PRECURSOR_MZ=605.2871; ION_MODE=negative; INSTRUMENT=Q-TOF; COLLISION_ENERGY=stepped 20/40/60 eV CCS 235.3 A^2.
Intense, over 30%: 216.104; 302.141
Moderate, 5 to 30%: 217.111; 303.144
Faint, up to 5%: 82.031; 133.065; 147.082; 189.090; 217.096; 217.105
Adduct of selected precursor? [2M-H]-. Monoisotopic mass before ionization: 303.1471. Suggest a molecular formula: C17H21NO4. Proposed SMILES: CC(CN(C(=O)c1ccc2c(c1)CCOC2)C1CC1)C(=O)O.
